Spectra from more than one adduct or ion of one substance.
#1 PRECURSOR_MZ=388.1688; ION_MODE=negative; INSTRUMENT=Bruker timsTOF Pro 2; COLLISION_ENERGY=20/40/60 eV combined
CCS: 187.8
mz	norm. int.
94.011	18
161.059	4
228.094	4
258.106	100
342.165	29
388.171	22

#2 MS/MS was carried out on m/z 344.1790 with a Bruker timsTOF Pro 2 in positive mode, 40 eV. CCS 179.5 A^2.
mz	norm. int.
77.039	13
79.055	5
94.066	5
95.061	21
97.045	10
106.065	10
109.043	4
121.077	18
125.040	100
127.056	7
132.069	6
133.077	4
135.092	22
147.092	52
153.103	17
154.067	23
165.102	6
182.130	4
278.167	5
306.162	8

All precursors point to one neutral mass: 343.1706 from 388.1688 as [M+HCOO]-; 343.1717 from 344.1790 as [M+H]+.
Question: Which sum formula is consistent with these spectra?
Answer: C16H23F2N3O3
Question: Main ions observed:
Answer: from the [M+H]+ precursor, 154.067 C5H10F2NO2+; 147.092 C9H11N2+; 135.092 C8H11N2+; 125.040 C7H6FO+; 121.077 C7H9N2+
Question: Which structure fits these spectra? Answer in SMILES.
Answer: Cn1cc(C2CN(C(=O)C(F)(F)C3(O)CCCC3)CC2CO)cn1
